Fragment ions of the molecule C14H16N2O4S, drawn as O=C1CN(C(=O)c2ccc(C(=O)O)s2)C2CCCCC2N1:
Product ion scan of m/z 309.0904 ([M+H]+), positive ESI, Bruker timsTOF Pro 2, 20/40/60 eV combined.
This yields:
309.0902  0.27 (C14H17N2O4S+)
281.0954  0.26 (C13H17N2O3S+)
252.0696  0.05 (C12H14NO3S+)
154.9799  1.00 (C6H3O3S+)
110.9905  0.23 (C5H3OS+)
110.0958  0.04 (C7H12N+)
98.0969  0.05 (C6H12N+)
82.9954  0.04 (C4H3S+)
81.0705  0.06 (C6H9+)
